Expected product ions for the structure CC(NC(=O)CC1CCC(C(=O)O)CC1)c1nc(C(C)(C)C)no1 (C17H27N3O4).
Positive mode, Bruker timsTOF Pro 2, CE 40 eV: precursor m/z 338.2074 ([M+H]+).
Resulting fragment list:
127.087:6[C6H11N2O+] 123.081:3[C8H11O+] 95.086:100[C7H11+] 93.070:3[C7H9+] 81.070:5[C6H9+] 67.055:3[C5H7+]
